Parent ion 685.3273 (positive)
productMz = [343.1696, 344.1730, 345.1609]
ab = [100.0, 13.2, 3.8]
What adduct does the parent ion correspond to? [2M+H]+. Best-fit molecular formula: C17H19FN6O. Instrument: Bruker timsTOF Pro 2. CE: 20 eV. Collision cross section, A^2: 294.4.
